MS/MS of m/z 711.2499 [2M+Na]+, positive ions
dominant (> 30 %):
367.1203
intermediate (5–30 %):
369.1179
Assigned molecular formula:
C17H20N4O2S
Which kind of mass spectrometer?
Bruker timsTOF Pro 2
Energy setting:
20 eV
CCS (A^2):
261.3
